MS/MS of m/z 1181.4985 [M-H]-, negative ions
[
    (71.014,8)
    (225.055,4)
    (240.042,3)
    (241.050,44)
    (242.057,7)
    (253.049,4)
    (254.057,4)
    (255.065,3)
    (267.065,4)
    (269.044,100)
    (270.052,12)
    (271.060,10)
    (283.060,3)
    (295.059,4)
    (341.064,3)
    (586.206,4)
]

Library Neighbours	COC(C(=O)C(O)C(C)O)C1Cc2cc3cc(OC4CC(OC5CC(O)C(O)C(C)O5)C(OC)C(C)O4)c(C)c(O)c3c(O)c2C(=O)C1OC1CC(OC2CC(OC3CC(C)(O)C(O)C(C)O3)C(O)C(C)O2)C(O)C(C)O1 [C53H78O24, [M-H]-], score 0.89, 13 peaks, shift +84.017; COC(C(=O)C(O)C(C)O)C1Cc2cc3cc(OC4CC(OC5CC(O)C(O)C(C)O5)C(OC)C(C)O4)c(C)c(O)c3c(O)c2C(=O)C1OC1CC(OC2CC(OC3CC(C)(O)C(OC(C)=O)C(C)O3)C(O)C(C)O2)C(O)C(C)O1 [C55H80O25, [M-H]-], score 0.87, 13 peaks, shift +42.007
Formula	C57H82O26
Fragments	71.014 C3H3O2-
Class	Organic oxygen compounds > Organooxygen compounds > Carbohydrates and carbohydrate conjugates
Name	chromomycin a3
Smiles	COC(C(=O)C(O)C(C)O)C1Cc2cc3cc(OC4CC(OC5CC(O)C(OC)C(C)O5)C(OC(C)=O)C(C)O4)c(C)c(O)c3c(O)c2C(=O)C1OC1CC(OC2CC(OC3CC(C)(O)C(OC(C)=O)C(C)O3)C(O)C(C)O2)C(O)C(C)O1
Reported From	Streptomyces griseus, Streptomyces roseiscleroticus, among others
Instrument	Orbitrap ID-X
Collision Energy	stepped or merged NCE 20/30/60
